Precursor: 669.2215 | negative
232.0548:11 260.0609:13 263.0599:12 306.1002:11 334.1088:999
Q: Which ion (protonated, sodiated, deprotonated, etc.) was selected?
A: [2M-H]-
Q: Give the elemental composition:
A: C15H18ClN5O2
Q: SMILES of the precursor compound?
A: CCOc1cc(Cl)ccc1C(=O)N1CCCC(c2nn[nH]n2)C1
Q: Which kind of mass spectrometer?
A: Bruker timsTOF Pro 2
Q: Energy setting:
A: stepped 20/40/60 eV
Q: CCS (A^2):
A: 239.9
